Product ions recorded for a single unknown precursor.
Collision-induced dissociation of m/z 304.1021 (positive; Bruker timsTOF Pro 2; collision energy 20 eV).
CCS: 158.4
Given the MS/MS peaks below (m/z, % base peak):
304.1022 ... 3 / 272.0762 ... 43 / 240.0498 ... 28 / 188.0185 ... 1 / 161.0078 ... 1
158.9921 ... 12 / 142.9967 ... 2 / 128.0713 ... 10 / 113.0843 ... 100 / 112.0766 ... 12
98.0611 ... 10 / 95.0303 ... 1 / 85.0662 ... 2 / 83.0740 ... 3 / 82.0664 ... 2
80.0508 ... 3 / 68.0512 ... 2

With [M+H]+ as the ion type, we get M = 304.1021 - 1.0073 = 303.0948.
Searched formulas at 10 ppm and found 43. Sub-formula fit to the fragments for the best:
C12H16F2N3O2P 0.0 ppm, 98%
C13H18FNO4S +2.5 ppm, 99%
C16H17NO3S +6.3 ppm, 99%
Fragment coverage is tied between C13H18FNO4S and C16H17NO3S; the assignment is C13H18FNO4S (+2.5 ppm, RDBE 5).
Fragment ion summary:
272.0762 C12H15FNO3S+, loss of methanol (CH4O)
240.0498 C11H11FNO2S+, loss of C2H8O2
158.9921 C6H4FO2S+, loss of C7H15NO2
128.0713 C6H10NO2+, loss of C7H9FO2S
113.0843 C6H11NO+, loss of C7H8FO3S
112.0766 C6H10NO+, loss of C7H9FO3S
98.0611 C5H8NO+, loss of C8H11FO3S
Portions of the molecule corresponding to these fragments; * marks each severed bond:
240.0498 *CC1CC(*)CN1S(=O)(=O)c1ccc(F)cc1
158.9921 *S(=O)(=O)c1ccc(F)cc1
98.0611 *C1CC(OC)CN1*
Final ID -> COCC1CC(OC)CN1S(=O)(=O)c1ccc(F)cc1 | C13H18FNO4S
A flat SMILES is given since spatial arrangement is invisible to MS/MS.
